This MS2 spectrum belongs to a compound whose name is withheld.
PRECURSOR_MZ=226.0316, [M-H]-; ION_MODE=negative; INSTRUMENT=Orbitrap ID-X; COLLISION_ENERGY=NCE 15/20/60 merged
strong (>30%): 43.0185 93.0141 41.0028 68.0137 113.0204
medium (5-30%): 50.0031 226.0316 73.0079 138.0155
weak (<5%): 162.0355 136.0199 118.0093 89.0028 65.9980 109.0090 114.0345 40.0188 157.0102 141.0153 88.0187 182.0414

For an [M-H]- ion, the uncharged species has mass 226.0316 + 1.0073 = 227.0389 Da.
Of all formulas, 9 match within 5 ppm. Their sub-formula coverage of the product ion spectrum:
C5H8ClF2N5O +1.5 ppm, 89%
C10H7F2NO3 -2.3 ppm, 100%
C13H6FNO2 +2.7 ppm, 88%
C6H14NO4PS +3.4 ppm, 67%
C5H13N3O3S2 -4.2 ppm, 61%
C10H7F2NO3 explains m/z 113.0204 as C6H3F2-, a fragment for which C5H8ClF2N5O has no subformula.
Fragment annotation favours C10H7F2NO3, with a -2.3 ppm error and RDBE of 7.
Peak-by-peak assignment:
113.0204 C6H3F2-, loss of C4H3NO3
93.0141 C6H2F-, loss of C4H4FNO3
73.0079 C6H-, loss of C4H5F2NO3
68.0137 C3H2NO-, loss of C7H4F2O2
50.0031 C3N-, loss of C7H6F2O3
43.0185 C2H3O-, loss of C8H3F2NO2
41.0028 C2HO-, loss of C8H5F2NO2
Fragments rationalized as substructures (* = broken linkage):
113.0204 *c1cc(F)ccc1F
68.0137 *C1=NOC(*)C1
Formula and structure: C10H7F2NO3; O=C(O)C1CC(c2cc(F)ccc2F)=NO1
